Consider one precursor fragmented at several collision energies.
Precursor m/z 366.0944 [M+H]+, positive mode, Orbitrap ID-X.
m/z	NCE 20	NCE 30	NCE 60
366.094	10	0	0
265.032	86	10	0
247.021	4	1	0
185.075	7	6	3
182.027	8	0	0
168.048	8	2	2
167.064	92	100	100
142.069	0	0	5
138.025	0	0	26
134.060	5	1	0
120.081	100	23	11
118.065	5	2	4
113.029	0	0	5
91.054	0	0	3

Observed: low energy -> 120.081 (C8H10N+) base peak; high energy -> 167.064 (C8H11N2S+) base peak.
Fragments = 167.064 C8H11N2S+, 138.025 C6H6N2S+, 120.081 C8H10N+
Formula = C16H19N3O3S2
Smiles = c1ccc2c(c1)N(S(=O)(=O)NC(=O)c1sc(CCC)nc1C)CC2
